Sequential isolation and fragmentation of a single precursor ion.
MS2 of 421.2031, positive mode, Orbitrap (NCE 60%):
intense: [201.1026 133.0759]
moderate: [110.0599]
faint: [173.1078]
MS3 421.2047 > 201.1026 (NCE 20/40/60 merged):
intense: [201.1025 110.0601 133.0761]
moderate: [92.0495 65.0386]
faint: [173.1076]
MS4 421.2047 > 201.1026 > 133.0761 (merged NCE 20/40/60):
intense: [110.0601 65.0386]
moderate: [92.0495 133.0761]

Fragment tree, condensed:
C24H26FN4O2+ -(C12H13FN2O)-> C12H13N2O+ -(C4H4O)-> C8H9N2+
ADDUCT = [M+H]+
FORMULA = C24H25FN4O2
SMILES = Cc1nc2c(C)cccn2c(=O)c1CCN1CCC(c2noc3cc(F)ccc23)CC1
NAME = Ocaperidone
